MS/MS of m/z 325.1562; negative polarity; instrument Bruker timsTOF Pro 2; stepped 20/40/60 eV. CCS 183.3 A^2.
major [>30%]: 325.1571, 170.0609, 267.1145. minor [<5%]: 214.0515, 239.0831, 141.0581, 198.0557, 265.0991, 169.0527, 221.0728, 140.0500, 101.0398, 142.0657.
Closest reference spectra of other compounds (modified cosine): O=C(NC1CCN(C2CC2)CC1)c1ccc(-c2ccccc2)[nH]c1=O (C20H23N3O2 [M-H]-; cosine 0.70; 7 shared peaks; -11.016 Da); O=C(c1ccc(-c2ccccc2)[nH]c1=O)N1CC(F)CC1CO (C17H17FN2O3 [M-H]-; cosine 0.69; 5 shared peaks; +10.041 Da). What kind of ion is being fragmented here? [M-H]-. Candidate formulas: C19H22N2O3 (+1.3 ppm), C14H23ClN6O (+4.0 ppm), C12H27FN4OS2 (+7.5 ppm), C15H18N8O (+9.6 ppm); 39 CHNOPSFCl formulas within 10 ppm. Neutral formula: C19H22N2O3. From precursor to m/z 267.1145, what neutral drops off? C3H6O. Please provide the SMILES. CC(C)(O)C1CCCN1C(=O)c1ccc(-c2ccccc2)[nH]c1=O. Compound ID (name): 3-[2-(2-hydroxypropan-2-yl)pyrrolidine-1-carbonyl]-6-phenyl-1,2-dihydropyridin-2-one.
